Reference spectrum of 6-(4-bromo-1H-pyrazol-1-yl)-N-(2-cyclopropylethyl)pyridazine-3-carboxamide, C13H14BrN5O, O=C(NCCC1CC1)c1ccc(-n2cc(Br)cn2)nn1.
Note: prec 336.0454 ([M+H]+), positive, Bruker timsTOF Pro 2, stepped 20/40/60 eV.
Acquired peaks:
77.014 4.7, 116.037 9.8, 116.934 21.1, 143.945 4.3,
144.940 11.0, 171.951 55.1, 194.956 8.3, 222.949 8.2,
222.962 19.0, 250.957 90.7, 267.983 31.8, 268.967 3.9,
279.983 100.0, 336.046 41.8
Ion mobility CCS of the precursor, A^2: 174.1
